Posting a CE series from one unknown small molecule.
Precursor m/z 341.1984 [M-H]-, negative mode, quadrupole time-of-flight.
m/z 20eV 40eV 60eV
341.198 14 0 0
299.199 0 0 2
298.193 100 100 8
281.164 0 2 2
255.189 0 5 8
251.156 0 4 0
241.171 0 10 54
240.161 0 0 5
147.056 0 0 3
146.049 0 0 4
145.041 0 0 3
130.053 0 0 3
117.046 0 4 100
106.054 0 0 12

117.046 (C7H5N2-) becomes the base peak at high energy, while 298.193 (C18H24N3O-) holds that role at low energy.
- Formula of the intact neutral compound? C19H26N4O2
- Any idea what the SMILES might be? c1ccc(NCC(=O)NC(N)=O)c(NC23CC4CC(CC(C4)C2)C3)c1
